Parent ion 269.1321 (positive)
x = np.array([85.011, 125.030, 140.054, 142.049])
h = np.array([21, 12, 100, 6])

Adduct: [M+H]+
Neutral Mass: 268.1245
Candidate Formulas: C13H20N2O2S (+1.0 ppm), C21H16 (-1.4 ppm), C11H22FO4P (+3.2 ppm), C10H19ClF2N4 (-6.7 ppm), C15H18F2O2 (-9.9 ppm); 20 CHNOPSFCl formulas within 10 ppm
Formula: C13H20N2O2S
Fragments: 140.054 C7H10NS+, 125.030 C6H7NS+
Smiles: CCc1nc(C(C)NC(=O)C2(O)CCCC2)cs1
Instrument: Bruker timsTOF Pro 2
Collision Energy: 40 eV
Ccs: 162.0
